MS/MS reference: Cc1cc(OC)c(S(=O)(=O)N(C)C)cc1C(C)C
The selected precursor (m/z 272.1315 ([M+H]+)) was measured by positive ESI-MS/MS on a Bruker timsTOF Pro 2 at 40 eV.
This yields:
77.039 13 C6H5+
79.055 8
91.054 20 C7H7+
93.070 11 C7H9+
103.054 6 C8H7+
105.070 100 C8H9+
107.085 3
109.065 3
115.054 4
117.070 4 C9H9+
118.077 4 C9H10+
119.085 3 C9H11+
121.065 12 C8H9O+
131.086 4 C10H11+
133.065 30
133.102 6 C10H13+
136.089 4
148.089 5 C10H12O+
151.112 3 C10H15O+
179.107 2
CCS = 162.2
